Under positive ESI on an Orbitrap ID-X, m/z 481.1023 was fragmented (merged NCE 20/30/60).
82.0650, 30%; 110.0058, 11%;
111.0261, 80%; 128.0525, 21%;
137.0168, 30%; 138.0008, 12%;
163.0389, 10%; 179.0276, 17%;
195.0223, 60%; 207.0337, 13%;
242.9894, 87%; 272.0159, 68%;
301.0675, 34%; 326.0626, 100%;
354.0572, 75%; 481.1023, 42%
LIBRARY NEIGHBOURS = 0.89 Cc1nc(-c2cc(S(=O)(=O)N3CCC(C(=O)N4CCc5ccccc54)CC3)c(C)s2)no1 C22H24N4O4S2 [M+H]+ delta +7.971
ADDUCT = [M+H]+
FORMULA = C20H24N4O4S3
SMILES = c1(S(=O)(=O)N2CCC(C(=O)NCCc3cccs3)CC2)cc(-c2noc(C)n2)sc1C
